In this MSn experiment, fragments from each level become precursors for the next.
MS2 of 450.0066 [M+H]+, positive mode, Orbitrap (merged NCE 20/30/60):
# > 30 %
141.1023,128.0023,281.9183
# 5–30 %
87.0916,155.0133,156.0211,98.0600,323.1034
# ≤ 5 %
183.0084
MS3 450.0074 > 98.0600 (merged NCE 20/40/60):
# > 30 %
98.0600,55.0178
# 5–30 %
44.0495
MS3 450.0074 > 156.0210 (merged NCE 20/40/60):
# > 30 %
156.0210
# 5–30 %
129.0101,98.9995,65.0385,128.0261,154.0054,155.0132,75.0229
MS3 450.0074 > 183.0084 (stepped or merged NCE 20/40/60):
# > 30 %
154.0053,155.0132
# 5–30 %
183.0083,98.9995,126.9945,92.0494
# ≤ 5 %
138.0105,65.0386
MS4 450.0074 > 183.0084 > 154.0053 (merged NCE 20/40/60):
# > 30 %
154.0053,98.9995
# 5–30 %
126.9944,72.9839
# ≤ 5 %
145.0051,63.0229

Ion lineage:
C15H18ClIN3O3+ -(C10H10ClIN2O2)-> C5H8NO+
C15H18ClIN3O3+ -(C8H11IN2O2)-> C7H7ClNO+
{"formula": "C15H17ClIN3O3", "smiles": "C=CC(=O)N1CCN(C(=O)CNc2cc(I)c(Cl)cc2O)CC1", "name": "K-Ras(G12C) inhibitor 12"}
